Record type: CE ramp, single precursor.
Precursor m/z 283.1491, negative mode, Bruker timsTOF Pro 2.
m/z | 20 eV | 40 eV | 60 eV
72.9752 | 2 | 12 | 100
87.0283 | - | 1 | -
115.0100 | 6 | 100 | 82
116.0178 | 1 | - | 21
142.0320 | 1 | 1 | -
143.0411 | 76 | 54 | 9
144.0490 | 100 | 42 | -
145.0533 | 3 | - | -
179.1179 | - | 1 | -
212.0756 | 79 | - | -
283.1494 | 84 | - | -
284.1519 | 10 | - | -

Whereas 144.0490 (C6H10NOS-) is the most intense fragment under gentle conditions, 72.9752 (C2HOS-) prevails under harsh ones.
- What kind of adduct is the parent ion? [M-H]-
- Top-ranked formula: C14H24N2O2S
- Inferred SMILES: CC(C)(SCC(=O)NC1CCC1)C(=O)NC1CCC1
